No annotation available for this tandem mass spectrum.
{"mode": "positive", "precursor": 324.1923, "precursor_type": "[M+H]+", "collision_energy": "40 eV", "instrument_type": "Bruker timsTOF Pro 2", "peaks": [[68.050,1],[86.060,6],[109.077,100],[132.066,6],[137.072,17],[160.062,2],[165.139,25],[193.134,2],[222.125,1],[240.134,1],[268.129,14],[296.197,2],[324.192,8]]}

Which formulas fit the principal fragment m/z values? 268.129 C12H18N3O4+; 165.139 C10H17N2+; 137.072 C7H9N2O+; 132.066 C5H10NO3+; 109.077 C6H9N2+; 86.060 C4H8NO+. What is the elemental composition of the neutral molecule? C16H25N3O4. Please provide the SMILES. Cc1nn(CC(C)C)c(C)c1CC(=O)N1CCOC(C(=O)O)C1.
